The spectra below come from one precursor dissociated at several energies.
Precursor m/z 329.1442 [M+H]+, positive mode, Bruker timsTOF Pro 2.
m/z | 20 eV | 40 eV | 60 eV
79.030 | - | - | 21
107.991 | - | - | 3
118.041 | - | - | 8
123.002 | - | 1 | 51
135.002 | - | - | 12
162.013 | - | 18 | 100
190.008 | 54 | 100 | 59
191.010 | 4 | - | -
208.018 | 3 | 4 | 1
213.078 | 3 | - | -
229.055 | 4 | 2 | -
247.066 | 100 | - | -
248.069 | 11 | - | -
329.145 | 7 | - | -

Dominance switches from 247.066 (C11H11N4OS+) to 162.013 (C7H4N3S+) across the collision energy range.
1. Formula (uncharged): C17H20N4OS
2. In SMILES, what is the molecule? O=C(c1csc(-c2ncccn2)n1)N(C1CCCCC1)C1CC1
